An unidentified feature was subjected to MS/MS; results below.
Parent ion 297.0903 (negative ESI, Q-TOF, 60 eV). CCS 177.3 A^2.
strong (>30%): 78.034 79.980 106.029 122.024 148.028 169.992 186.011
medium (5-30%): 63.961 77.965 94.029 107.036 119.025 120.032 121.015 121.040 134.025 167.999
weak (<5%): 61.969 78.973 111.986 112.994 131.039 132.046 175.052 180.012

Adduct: [M-H]-
Formula: C13H18N2O4S
Rdbe: 6
Groups: amide, phenol, sulfonamide, benzene ring
Smiles: C=C(C)CC(C)C(=O)Nc1ccc(O)c(S(N)(=O)=O)c1
